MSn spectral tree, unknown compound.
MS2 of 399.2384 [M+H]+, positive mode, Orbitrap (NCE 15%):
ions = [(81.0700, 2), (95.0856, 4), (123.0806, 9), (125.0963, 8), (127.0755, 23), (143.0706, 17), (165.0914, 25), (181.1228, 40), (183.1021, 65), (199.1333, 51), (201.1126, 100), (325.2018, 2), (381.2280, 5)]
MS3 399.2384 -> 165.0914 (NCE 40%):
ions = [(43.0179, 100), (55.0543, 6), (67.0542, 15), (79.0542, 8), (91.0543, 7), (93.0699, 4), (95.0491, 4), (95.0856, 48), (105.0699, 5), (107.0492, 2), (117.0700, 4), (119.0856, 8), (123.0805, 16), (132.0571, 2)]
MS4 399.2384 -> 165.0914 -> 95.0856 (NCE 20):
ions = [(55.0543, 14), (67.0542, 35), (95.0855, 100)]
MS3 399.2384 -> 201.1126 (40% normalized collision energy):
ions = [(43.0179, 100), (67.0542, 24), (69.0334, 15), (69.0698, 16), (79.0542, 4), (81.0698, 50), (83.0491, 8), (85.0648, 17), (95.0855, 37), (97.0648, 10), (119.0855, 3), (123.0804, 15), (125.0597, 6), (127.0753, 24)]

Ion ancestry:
C21H35O7+ -(C11H22O5)-> C10H13O2+ -(C3H2O2)-> C7H11+
C21H35O7+ -(C11H18O3)-> C10H17O4+
Q: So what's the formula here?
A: C21H34O7
Q: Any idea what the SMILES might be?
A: CCC(CC1CCC(C(C)C(=O)O)O1)OC(=O)C(C)C1CCC(CC(C)=O)O1
